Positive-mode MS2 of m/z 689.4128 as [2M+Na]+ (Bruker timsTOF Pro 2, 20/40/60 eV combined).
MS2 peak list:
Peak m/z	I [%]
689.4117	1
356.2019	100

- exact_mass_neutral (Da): 333.2116
- What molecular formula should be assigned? C17H29F2NO3
